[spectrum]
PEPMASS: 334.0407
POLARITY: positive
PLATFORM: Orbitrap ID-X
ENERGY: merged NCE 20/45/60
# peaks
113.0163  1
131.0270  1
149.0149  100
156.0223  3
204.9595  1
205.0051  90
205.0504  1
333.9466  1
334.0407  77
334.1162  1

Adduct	[M+H]+
Formula	C15H12ClN3O2S
Smiles	CCc1nnc(NC(=O)c2ccc(-c3ccccc3Cl)o2)s1
